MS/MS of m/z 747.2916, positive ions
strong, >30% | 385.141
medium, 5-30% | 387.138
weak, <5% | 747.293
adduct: [2M+Na]+
formula: C18H23ClN4O2
instrument: Bruker timsTOF Pro 2
collision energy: 20 eV
ccs: 280.6
